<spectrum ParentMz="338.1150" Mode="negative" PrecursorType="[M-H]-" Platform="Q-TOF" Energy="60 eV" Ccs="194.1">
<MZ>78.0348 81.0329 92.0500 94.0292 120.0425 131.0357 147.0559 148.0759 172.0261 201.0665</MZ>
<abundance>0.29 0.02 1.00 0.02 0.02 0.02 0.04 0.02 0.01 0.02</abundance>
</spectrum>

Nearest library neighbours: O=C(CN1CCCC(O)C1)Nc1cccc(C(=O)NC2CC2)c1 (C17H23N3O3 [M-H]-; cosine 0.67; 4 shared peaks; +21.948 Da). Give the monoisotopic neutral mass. 339.1219. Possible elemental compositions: C18H17N3O4 (+1.1 ppm), C15H18FN3O5 (-2.3 ppm), C11H14FN9O3 (+5.6 ppm), C13H23FNO6P (-7.2 ppm), C16H16F3N3O2 (+8.3 ppm); 61 CHNOPSFCl formulas within 10 ppm. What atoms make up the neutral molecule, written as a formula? C18H17N3O4. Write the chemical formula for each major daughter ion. 147.0559 C8H7N2O-; 92.0500 C6H6N-; 78.0348 C5H4N-. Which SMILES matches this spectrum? CC1CC(NC(=O)c2ccc(C(=O)O)nc2)C(=O)N1c1ccccc1.
